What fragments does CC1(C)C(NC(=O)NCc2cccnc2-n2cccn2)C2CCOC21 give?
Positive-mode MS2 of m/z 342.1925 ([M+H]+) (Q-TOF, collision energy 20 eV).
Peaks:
STRONG [>30%]:
158.0718; 201.0777
MEDIUM [5-30%]:
125.0964; 142.1230; 175.0983; 342.1930
CCS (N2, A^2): 182.6
